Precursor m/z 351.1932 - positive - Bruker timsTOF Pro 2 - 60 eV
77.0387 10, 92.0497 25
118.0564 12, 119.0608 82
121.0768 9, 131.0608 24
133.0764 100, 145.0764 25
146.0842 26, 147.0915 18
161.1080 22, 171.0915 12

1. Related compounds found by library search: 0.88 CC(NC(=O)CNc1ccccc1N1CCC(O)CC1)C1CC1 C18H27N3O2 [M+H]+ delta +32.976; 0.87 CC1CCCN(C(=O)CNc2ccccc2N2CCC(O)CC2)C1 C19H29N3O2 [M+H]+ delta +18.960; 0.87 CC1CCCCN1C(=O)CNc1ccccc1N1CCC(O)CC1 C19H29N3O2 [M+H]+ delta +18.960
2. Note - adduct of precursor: [M+H]+
3. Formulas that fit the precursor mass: C17H31ClO5 (-0.2 ppm), C19H22N6O (+1.2 ppm), C15H27FN2O6 (+1.7 ppm); 43 CHNOPSFCl formulas within 10 ppm
4. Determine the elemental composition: C19H22N6O
5. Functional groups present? alcohol, aniline nitrogen, benzene ring, piperidine
6. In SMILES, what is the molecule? OC1CCN(c2ccccc2NCc2nnnn2-c2ccccc2)CC1
